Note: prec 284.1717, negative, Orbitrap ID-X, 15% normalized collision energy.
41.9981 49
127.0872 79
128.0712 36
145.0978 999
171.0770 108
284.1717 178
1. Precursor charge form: [M-H]-
2. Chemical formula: C12H23N5O3
3. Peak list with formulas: 171.0770 C7H11N2O3-, 145.0978 C6H13N2O2-, 128.0712 C6H10NO2-, 127.0872 C6H11N2O-, 41.9981 CNO-
4. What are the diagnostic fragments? 41.9981 = cyanate
5. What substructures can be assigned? carboxylic acid, primary amine, urea
6. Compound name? DiZPK
7. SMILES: CC1(CCCNC(=O)NCCCCC(N)C(=O)O)N=N1
